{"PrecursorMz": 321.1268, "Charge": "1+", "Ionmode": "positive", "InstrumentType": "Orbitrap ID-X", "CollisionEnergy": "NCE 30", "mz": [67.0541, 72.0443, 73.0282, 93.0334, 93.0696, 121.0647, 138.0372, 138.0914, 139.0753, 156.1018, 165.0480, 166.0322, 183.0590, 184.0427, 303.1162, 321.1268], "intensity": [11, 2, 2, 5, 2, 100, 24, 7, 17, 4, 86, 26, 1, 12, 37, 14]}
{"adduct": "[M+H]+", "formula": "C16H20N2O3S", "groups": "carboxylic acid, amide, thiazole", "smiles": "O=C(Cc1csc(C2CC2)n1)NC1C2CCC(C2)C1C(=O)O"}
